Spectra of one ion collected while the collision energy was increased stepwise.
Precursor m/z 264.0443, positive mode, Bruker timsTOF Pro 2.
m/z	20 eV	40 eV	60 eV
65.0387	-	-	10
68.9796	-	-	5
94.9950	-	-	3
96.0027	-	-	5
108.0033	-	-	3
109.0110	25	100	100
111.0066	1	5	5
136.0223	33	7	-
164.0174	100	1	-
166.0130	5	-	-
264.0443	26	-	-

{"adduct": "[M+H]+", "fragments": "164.0174 C8H6NOS+, 136.0223 C7H6NS+", "formula": "C11H9N3O3S", "smiles": "Cc1noc(=O)n1Cc1coc(-c2cccs2)n1"}
